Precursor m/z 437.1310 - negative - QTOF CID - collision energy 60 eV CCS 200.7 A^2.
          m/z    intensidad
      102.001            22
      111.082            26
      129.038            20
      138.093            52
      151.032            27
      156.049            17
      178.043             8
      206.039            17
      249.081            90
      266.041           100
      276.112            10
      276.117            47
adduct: [M+HCOO]-
neutral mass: 392.1325
candidate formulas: C20H25ClN2O2S (+0.7 ppm), C16H23F3N4S2 (+3.0 ppm), C14H24N4O7S (-9.6 ppm), C9H23Cl2FN10O2 (-9.8 ppm); 151 CHNOPSFCl formulas within 10 ppm
formula: C20H25ClN2O2S
fragments: 266.041 C13H13ClNOS-; 249.081 C13H14ClN2O-; 151.032 C9H8Cl-; 138.093 C8H12NO-; 111.082 C7H11O-
groups: amide; thioether; benzene ring; aryl chloride
smiles: O=C(NCC1(c2ccc(Cl)cc2)CC1)C1CSCN1C(=O)C1CCCC1
